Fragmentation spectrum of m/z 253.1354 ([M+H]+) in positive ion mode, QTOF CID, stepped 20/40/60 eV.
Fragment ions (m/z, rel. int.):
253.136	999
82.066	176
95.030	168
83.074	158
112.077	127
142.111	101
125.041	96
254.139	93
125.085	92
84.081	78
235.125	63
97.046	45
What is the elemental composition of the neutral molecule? C13H17FN2O2. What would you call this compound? 1-[3-(aminomethyl)pyrrolidin-1-yl]-2-(4-fluorophenoxy)ethan-1-one. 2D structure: NCC1CCN(C(=O)COc2ccc(F)cc2)C1.
